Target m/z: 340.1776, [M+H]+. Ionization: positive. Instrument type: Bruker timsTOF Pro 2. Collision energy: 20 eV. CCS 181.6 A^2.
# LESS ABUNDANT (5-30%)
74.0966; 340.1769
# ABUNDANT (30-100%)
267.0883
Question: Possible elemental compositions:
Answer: C18H21N5O2 (+2.4 ppm), C14H27ClFN3O3 (-6.4 ppm), C11H26N5O5P (+9.3 ppm), C16H20F3N5 (+9.6 ppm); 33 CHNOPSFCl formulas within 10 ppm
Question: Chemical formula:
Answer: C18H21N5O2
Question: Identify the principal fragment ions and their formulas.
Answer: 267.0883 C14H11N4O2+; 74.0966 C4H12N+
Question: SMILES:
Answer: CC(C)CNC(=O)CCc1nc2c(cnn2-c2ccccc2)c(=O)[nH]1
